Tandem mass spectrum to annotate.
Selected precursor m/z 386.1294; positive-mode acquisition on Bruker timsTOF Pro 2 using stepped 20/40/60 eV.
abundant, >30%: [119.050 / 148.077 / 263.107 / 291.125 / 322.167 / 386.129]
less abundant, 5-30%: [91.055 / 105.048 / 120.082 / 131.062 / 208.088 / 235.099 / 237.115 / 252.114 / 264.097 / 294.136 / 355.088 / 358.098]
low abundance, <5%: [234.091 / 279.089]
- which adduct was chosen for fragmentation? [M+H]+
- Neutral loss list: C2H4 (ethylene) to 358.098, CH5N (methylamine) to 355.088
- Formula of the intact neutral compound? C18H19N5O3S
- Tentative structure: CCn1c(-c2ccccn2)nnc1S(=O)(=O)Cc1cccc(C(=O)NC)c1
